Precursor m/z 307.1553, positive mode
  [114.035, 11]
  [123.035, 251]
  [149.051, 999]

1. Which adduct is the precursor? [M+H-2H2O]+
2. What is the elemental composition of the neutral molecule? C18H22N4O3
3. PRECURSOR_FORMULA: C18H19N4O+
4. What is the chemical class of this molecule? Benzene and substituted derivatives / Anilides
5. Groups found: amide; benzene ring; morpholine; pyrimidine
6. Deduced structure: Cc1cc(=O)n(CC(=O)N(C)c2ccccc2)c(N2CCOCC2)n1
7. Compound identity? N-METHYL-2-[4-METHYL-2-(MORPHOLIN-4-YL)-6-OXO-1,6-DIHYDROPYRIMIDIN-1-YL]-N-PHENYLACETAMIDE
8. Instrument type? Orbitrap ID-X
9. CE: 60% (normalized)
